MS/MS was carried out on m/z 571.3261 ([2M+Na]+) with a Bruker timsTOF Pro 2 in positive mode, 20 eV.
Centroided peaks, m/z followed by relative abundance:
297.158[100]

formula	C16H22N2O2
precursor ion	C32H44N4NaO4+
